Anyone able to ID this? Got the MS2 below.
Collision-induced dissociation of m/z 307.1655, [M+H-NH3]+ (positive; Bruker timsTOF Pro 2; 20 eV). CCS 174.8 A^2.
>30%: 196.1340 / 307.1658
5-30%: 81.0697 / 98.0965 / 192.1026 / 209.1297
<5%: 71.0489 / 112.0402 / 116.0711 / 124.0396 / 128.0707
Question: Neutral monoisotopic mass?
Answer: 323.1845
Question: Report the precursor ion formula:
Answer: C16H23N2O4+
Question: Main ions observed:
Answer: 209.1297 C11H17N2O2+, 196.1340 C11H18NO2+, 192.1026 C11H14NO2+
Question: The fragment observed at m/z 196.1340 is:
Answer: C11H18NO2+
Question: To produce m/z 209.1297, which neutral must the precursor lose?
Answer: C5H6O2
Question: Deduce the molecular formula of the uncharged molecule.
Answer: C16H25N3O4
Question: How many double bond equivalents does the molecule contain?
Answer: 6
Question: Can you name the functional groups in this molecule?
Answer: amide
Question: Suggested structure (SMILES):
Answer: C(CNC(=O)C1CC1C(N)=O)C1(CNC(=O)C2CCCO2)CC1
Question: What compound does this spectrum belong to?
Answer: rac-(1R,2S)-N1-[2-(1-{[(oxolan-2-yl)formamido]methyl}cyclopropyl)ethyl]cyclopropane-1,2-dicarboxamide
